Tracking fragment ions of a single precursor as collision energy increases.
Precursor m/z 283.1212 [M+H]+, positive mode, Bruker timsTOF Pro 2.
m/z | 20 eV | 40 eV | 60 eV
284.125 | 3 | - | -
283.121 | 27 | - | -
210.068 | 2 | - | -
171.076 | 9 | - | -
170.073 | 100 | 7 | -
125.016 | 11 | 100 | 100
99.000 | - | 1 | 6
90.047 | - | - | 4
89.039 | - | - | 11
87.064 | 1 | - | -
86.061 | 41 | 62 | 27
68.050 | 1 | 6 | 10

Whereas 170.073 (C9H13ClN+) is the most intense fragment under gentle conditions, 125.016 (C7H6Cl+) prevails under harsh ones.
Chemical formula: C14H19ClN2O2. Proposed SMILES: CCN(Cc1ccccc1Cl)C(=O)C1CC(O)CN1.
